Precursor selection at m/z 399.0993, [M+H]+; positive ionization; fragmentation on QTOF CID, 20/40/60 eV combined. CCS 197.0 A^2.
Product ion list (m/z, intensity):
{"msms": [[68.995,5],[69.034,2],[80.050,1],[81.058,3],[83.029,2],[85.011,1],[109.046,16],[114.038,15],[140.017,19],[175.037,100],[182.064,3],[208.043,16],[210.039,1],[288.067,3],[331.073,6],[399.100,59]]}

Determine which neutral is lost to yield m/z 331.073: C4H4O
Write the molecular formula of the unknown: C18H17F3N2O3S
Functional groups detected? amide; benzene ring; thiophene; trifluoromethyl
Q: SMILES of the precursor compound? Cc1cc(NC(=O)C2CC2)sc1C(=O)NCc1ccc(OC(F)(F)F)cc1
